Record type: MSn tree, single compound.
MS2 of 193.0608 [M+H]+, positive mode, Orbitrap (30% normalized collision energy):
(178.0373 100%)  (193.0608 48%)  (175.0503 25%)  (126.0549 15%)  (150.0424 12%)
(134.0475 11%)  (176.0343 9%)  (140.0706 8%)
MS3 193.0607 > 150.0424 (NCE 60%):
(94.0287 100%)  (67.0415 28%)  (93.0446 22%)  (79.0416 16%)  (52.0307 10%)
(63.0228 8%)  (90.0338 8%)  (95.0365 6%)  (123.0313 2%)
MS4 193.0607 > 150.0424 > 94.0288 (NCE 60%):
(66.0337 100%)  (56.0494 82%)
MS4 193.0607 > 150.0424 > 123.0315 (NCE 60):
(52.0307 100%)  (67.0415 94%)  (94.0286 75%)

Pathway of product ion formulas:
C9H9N2O3+ -(C2H3O)-> C7H6N2O2+ -(CHN)-> C6H5NO2+
{"formula": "C9H8N2O3", "smiles": "COc1cccc2c(C(=O)O)cnn12"}
